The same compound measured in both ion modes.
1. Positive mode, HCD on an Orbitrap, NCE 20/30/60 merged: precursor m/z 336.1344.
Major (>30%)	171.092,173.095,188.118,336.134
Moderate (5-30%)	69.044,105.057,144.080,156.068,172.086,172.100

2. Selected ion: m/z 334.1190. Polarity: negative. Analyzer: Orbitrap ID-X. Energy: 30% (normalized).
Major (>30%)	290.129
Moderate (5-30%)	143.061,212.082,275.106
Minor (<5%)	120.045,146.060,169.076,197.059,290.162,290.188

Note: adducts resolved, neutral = 335.1271 from 336.1344 as [M+H]+, 335.1263 from 334.1190 as [M-H]-.
formula: C19H17N3O3
fragments: from the [M+H]+ precursor, 188.118 C11H14N3+; 173.095 C10H11N3+; 172.086 C10H10N3+; 171.092 C11H11N2+; 69.044 C3H5N2+
name: N-[1-(4-Imidazol-1-yl-phenyl)-ethyl]-phthalamic acid
smiles: CC(NC(=O)c1ccccc1C(=O)O)c1ccc(-n2ccnc2)cc1
